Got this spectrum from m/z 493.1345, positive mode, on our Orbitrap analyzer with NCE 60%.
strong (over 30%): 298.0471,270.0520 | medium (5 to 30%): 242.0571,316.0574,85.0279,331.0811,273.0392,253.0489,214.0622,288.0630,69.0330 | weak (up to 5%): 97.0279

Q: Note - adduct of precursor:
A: [M+H]+
Q: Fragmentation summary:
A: 331.0811 C17H15O7+; 316.0574 C16H12O7+; 298.0471 C16H10O6+; 270.0520 C15H10O5+; 85.0279 C4H5O2+
Q: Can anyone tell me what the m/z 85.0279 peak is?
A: C4H5O2+
Q: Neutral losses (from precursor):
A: C6H10O5 (an anhydrohexose) to 331.0811
Q: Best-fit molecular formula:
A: C23H24O12
Q: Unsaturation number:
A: 12
Q: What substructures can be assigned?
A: ketone; phenol; alcohol; methoxy; glycoside; benzene ring
Q: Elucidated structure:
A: COc1c(OC2OC(CO)C(O)C(O)C2O)cc2c(c1O)C(=O)c1c(cc(C)c(O)c1OC)C2=O
Q: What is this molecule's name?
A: 3-(beta-D-Glucopyranosyloxy)-1,7-dihydroxy-2,8-dimethoxy-6-methyl-9,10-anthracenedione
Q: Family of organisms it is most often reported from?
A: Fabaceae
